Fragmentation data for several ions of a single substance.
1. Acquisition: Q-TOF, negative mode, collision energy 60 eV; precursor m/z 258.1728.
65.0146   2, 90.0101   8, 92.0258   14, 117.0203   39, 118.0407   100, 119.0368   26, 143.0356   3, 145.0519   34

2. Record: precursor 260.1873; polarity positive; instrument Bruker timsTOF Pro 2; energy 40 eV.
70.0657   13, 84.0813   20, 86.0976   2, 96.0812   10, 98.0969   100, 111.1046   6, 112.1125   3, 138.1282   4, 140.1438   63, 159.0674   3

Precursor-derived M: 259.1801 from 258.1728 as [M-H]-, 259.1800 from 260.1873 as [M+H]+.
Which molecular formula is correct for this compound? C14H21N5. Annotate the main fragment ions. from the [M-H]- precursor, 145.0519 C7H5N4-; 119.0368 C5H3N4-; 118.0407 C6H4N3-; 117.0203 C5HN4-; 92.0258 C4H2N3-. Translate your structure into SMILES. CCCCN1CCC(Nc2cnc(C#N)cn2)CC1.
